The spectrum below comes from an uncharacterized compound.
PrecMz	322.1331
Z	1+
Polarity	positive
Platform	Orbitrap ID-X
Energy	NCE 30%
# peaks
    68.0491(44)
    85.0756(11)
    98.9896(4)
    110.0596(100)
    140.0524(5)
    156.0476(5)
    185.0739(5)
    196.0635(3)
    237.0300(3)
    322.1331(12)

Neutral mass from [M+H]+: 322.1331 - 1.0073 = 321.1258 Da.
Q: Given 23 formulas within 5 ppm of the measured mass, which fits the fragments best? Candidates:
C14H19N5O2S -0.4 ppm, 98%
C11H17F2N5O4 +3.0 ppm, 93%
C11H20FN5O3S -3.9 ppm, 97%
Going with C14H19N5O2S here - most fragments fit it, -0.4 ppm off, RDBE 8.
Major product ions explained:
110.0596 C6H8NO+, loss of C8H12N4OS
85.0756 C4H9N2+, loss of C10H11N3O2S
68.0491 C4H6N+, loss of C10H14N4O2S
Substructure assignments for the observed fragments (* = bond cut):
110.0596 *Cc1c(C)noc1C
85.0756 *N1CCN(*)CC1
The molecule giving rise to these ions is Cc1nnsc1C(=O)N1CCN(Cc2c(C)noc2C)CC1 (C14H19N5O2S).
